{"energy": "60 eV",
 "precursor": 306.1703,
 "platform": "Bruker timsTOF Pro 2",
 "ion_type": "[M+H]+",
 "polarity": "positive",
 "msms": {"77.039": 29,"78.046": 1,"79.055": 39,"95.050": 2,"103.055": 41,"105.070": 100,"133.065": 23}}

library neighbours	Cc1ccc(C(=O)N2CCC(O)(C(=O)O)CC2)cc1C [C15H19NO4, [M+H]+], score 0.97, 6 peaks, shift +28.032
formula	C17H23NO4
precursor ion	C17H24NO4+
fragments	105.070 C8H9+, 103.055 C8H7+, 79.055 C6H7+
smiles	Cc1ccc(C)c(C(=O)NCC(C(=O)O)C2CCOCC2)c1
